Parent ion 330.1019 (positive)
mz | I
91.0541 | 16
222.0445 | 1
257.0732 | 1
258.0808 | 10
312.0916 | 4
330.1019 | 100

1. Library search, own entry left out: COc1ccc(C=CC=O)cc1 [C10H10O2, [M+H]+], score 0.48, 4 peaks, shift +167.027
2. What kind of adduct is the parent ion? [M+H]+
3. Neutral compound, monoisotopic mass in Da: 329.0946
4. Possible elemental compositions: C15H15N5O2S (-0.1 ppm), C12H19ClF3N3S (+1.8 ppm), C10H15F4N5OS (+3.9 ppm), C13H22Cl2FNO3 (-4.4 ppm); 29 CHNOPSFCl formulas within 5 ppm
5. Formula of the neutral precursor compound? C15H15N5O2S
6. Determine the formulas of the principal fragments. 312.0916 C15H14N5OS+, 258.0808 C12H12N5S+, 91.0541 C7H7+
7. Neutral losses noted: H2O (water) to 312.0916
8. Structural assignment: CC(Sc1nc2c(N)ncnc2n1Cc1ccccc1)C(=O)O
9. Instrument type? Orbitrap ID-X
10. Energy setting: NCE 20
